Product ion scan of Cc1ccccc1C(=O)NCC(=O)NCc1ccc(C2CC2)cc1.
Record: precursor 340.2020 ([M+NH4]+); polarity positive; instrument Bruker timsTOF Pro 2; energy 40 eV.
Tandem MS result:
(86.097,30.2) (106.065,100.0) [C7H8N+] (163.087,6.7) [C9H11N2O+]
(219.150,9.7)
